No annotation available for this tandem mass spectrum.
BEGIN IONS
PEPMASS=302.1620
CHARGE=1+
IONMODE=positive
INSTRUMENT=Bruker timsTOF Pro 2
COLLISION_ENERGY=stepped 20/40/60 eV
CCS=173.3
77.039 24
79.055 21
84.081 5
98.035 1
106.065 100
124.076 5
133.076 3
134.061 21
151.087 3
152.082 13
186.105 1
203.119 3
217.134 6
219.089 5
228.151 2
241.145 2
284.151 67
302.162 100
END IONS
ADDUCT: [M+H]+
FORMULA: C15H19N5O2
SMILES: Cc1ccc(C(=O)N2CCCCC2c2nc(=O)[nH][nH]2)nc1C
